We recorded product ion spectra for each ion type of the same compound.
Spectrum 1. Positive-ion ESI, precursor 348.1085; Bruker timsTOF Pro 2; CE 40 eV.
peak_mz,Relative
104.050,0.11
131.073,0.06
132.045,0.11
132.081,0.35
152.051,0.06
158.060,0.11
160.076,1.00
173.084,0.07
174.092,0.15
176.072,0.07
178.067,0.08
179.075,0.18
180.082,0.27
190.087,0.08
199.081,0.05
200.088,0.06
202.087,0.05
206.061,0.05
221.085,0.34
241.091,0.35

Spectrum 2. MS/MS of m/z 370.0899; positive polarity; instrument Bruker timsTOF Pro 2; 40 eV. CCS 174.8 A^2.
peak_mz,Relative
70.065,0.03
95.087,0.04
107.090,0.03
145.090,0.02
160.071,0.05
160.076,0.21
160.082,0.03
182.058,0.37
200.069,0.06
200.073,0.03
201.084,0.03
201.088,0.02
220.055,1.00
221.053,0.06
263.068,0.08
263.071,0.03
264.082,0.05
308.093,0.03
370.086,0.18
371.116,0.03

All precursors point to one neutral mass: 347.1012 from 348.1085 as [M+H]+; 347.1007 from 370.0899 as [M+Na]+.
formula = C15H19F2NO4S
fragments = from the [M+H]+ precursor, 190.087 C11H12NO2+, 180.082 C10H11FNO+, 174.092 C11H12NO+, 158.060 C10H8NO+, 132.081 C9H10N+
name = 1-[8-(difluoromethoxy)-1,2,3,4-tetrahydroquinolin-1-yl]-2-(propane-2-sulfonyl)ethan-1-one
smiles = CC(C)S(=O)(=O)CC(=O)N1CCCc2cccc(OC(F)F)c21
